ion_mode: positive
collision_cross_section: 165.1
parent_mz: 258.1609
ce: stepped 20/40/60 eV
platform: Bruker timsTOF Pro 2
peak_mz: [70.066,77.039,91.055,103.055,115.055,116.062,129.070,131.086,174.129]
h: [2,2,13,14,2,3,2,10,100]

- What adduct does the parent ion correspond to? [M+H]+
- Which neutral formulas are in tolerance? C12H20FN3O2 (-1.3 ppm), C15H19N3O (+3.2 ppm), C10H19F4N3 (+8.2 ppm); 9 CHNOPSFCl formulas within 10 ppm
- Formula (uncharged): C15H19N3O
- What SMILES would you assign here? Cc1nnc(CN2CCC(c3ccccc3)CC2)o1
